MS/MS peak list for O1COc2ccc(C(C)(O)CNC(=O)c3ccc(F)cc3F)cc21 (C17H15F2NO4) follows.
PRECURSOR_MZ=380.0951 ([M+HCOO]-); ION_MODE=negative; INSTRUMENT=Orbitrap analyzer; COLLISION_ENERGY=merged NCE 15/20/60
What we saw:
41.9980 15 CNO-
44.9976 25 CHO2-
93.0139 5 C6H2F-
111.0245 3
113.0202 14 C6H3F2-
150.0352 6
220.0611 3 C11H10NO4-
314.0832 25 C17H13FNO4-
334.0895 100 C17H14F2NO4-
